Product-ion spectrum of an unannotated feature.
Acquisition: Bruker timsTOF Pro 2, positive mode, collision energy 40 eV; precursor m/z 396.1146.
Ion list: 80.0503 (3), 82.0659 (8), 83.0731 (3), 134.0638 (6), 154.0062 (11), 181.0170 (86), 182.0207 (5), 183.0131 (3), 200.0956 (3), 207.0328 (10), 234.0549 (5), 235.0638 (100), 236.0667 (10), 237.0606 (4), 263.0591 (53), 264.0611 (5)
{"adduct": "[M+H]+", "formula": "C18H22ClN3O3S", "smiles": "CC1CN(C(=O)C2CCN(c3noc4ccc(Cl)cc34)CC2)CCS1=O", "name": "4-[1-(5-chloro-1,2-benzoxazol-3-yl)piperidine-4-carbonyl]-2-methyl-1lambda4-thiomorpholin-1-one"}
